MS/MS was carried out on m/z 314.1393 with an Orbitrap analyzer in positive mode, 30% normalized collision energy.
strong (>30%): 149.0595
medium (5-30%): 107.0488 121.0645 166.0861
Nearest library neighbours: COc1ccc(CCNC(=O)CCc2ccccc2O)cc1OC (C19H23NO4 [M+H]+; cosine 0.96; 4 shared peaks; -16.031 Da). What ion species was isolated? [M+H]+. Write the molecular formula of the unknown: C18H19NO4. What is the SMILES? O=C(NCCc1ccc2c(c1)OCO2)c1ccccc1CCO.
